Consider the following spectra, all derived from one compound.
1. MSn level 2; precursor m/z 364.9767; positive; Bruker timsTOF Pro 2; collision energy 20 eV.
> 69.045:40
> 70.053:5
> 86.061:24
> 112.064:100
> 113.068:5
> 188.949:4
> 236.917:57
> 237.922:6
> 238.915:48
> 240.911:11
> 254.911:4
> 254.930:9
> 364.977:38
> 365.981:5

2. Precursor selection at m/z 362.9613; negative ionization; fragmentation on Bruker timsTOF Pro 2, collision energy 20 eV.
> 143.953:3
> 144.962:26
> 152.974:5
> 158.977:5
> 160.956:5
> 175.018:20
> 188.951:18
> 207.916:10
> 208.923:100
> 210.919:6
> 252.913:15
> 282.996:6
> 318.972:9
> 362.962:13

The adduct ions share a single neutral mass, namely 363.9694 from 364.9767 as [M+H]+; 363.9686 from 362.9613 as [M-H]-.
Question: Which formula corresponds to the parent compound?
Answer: C12H10Cl2N2O5S
Question: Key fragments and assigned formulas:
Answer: from the [M-H]- precursor, 252.913 C7H3Cl2O4S-; 208.923 C6H3Cl2O2S-; 188.951 C7H3Cl2O2-; 175.018 C5H7N2O3S-; 144.962 C6H3Cl2-
Question: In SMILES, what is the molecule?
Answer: Cc1noc(C)c1NS(=O)(=O)c1cc(C(=O)O)cc(Cl)c1Cl
Question: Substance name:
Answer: 3,4-dichloro-5-[(3,5-dimethyl-1,2-oxazol-4-yl)sulfamoyl]benzoic acid
